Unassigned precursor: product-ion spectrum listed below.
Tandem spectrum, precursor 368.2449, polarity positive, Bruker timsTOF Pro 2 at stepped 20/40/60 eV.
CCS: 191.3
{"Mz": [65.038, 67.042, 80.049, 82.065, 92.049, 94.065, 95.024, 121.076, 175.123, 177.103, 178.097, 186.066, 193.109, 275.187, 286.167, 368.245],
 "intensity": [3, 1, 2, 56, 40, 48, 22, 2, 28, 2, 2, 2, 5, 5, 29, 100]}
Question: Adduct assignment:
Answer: [M+H]+
Question: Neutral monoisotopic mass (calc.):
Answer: 367.2372
Question: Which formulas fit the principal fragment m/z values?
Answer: 94.065 C6H8N+; 92.049 C6H6N+; 82.065 C5H8N+
Question: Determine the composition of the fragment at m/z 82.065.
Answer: C5H8N+
Question: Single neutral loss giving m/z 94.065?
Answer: C15H22N4O
Question: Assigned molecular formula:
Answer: C21H29N5O
Question: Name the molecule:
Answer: 1-cyclohexyl-N-{1-[(pyridin-3-yl)methyl]piperidin-4-yl}-1H-pyrazole-3-carboxamide
Question: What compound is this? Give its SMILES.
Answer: O=C(NC1CCN(Cc2cccnc2)CC1)c1ccn(C2CCCCC2)n1
